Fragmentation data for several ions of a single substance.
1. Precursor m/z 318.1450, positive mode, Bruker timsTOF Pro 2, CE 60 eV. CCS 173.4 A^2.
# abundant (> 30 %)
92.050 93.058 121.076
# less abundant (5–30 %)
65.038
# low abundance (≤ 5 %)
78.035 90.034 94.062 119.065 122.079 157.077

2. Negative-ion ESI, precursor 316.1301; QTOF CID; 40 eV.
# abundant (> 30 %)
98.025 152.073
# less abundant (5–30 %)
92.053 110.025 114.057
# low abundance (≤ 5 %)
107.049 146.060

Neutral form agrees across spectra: 317.1377 from 318.1450 as [M+H]+, 317.1374 from 316.1301 as [M-H]-.
formula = C16H19N3O4
fragments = from the [M+H]+ precursor, 121.076 C7H9N2+; 93.058 C6H7N+; 92.050 C6H6N+; 65.038 C5H5+
name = 1-{5-oxo-1-[(pyridin-2-yl)methyl]pyrrolidine-3-carbonyl}pyrrolidine-3-carboxylic acid
smiles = O=C(O)C1CCN(C(=O)C2CC(=O)N(Cc3ccccn3)C2)C1
